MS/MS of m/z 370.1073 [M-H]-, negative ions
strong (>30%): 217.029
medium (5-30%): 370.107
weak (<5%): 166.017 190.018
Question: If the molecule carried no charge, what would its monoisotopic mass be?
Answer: 371.1149
Question: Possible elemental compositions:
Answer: C18H18ClN5O2 (-0.9 ppm), C11H17F4N7OS (-1.5 ppm), C15H27ClFNO2S2 (-2.7 ppm), C16H19F2N3O3S (+8.2 ppm); 109 CHNOPSFCl formulas within 10 ppm
Question: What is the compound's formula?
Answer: C18H18ClN5O2
Question: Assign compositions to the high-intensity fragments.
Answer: 190.018 C9H5ClN3-
Question: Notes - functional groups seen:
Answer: nitrile, urea, benzene ring, pyrazole, aryl chloride
Question: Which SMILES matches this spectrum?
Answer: CC1(C)OCC2CC21NC(=O)Nc1ccn(-c2ccc(Cl)cc2C#N)n1
Question: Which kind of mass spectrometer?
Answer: Bruker timsTOF Pro 2
Question: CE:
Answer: 20 eV
Question: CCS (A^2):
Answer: 207.3
